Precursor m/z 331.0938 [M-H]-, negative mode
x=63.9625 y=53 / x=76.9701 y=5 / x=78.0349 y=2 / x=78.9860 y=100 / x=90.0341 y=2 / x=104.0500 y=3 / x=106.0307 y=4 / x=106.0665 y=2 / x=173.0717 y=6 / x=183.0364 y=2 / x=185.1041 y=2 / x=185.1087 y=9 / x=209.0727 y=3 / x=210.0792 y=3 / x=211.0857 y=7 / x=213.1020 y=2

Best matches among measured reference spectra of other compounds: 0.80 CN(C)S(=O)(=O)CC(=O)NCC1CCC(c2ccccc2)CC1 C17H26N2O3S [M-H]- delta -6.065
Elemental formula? C14H18F2N2O3S
Which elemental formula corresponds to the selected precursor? C14H17F2N2O3S-
Please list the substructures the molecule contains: amide, aniline nitrogen, sulfonamide, benzene ring
SMILES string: Cc1ccc(C(=O)NCC2CC(F)(F)C2)cc1NS(C)(=O)=O
Exam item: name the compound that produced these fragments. N-[(3,3-difluorocyclobutyl)methyl]-3-methanesulfonamido-4-methylbenzamide
Instrument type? Bruker timsTOF Pro 2
CE: 60 eV
CCS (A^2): 179.7
